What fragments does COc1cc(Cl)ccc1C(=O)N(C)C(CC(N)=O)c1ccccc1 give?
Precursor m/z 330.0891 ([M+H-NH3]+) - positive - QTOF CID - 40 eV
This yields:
91.054=4, 100.075=6,
103.054=49, 110.998=5,
123.057=4, 125.987=4,
131.050=41, 137.093=4,
150.043=10, 165.068=9,
169.005=100
